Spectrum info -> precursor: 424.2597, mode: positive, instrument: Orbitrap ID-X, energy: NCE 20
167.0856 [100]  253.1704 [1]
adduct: [M+H]+
formula: C25H33N3O3
precursor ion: C25H34N3O3+
rdbe: 11
groups: ester; methoxy; tertiary amine; urea; benzene ring; piperazine
smiles: CCC(C)C(NC(=O)N1CCN(C(c2ccccc2)c2ccccc2)CC1)C(=O)OC
